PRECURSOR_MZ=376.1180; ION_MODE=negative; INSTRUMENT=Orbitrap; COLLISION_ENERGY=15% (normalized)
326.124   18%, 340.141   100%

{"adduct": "[M+Cl]-", "neutral_mass": "341.1488", "formula": "C17H19N5O3", "fragments": "340.141 C17H18N5O3-; 326.124 C16H16N5O3-", "groups": "ester; amide; methoxy; benzene ring; imidazole; pyrazole", "smiles": "COC(=O)C(C)(Cn1cnc2ccccc21)NC(=O)Cn1cccn1"}
